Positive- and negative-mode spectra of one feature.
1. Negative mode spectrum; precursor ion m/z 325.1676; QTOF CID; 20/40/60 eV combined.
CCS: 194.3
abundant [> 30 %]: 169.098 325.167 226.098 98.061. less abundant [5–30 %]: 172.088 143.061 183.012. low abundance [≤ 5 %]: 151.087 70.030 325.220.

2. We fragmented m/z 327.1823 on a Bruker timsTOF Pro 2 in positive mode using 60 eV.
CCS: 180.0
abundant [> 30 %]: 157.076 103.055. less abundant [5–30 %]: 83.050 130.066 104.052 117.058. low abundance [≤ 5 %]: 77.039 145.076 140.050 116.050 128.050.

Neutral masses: 326.1749 from 325.1676 as [M-H]-; 326.1750 from 327.1823 as [M+H]+.
Question: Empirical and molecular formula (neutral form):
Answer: C18H22N4O2
Question: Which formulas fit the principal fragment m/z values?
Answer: from the [M-H]- precursor, 226.098 C13H12N3O-, 172.088 C10H10N3-, 169.098 C8H13N2O2-, 143.061 C9H7N2-, 98.061 C5H8NO-
Question: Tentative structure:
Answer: CC1CC1C(=O)NCCC(=O)NCc1ncc(-c2ccccc2)[nH]1
